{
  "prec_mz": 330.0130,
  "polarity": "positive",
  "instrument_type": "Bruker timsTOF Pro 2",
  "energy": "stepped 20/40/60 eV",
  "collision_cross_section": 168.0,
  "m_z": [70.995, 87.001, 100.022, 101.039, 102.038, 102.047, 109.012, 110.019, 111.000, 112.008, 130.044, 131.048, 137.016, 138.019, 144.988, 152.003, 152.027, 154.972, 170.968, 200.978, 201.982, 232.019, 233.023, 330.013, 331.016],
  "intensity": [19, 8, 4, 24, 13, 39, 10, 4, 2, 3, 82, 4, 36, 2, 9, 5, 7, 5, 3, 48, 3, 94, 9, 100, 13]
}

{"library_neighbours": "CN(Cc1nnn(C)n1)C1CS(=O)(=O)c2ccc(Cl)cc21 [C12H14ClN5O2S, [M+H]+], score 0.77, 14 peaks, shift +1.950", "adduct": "[M+H]+", "candidate_formulas": "C12H12ClN3O2S2 (-0.7 ppm), C15H2F3N3O3 (+2.7 ppm), C9H11Cl2F2N5S (-7.0 ppm), C11H9Cl2N5O3 (-7.7 ppm); 95 CHNOPSFCl formulas within 10 ppm", "formula": "C12H12ClN3O2S2", "precursor_ion": "C12H13ClN3O2S2+", "smiles": "c1c(Cl)ccc2c1C(N(C)Cc1csnn1)CS2(=O)=O"}
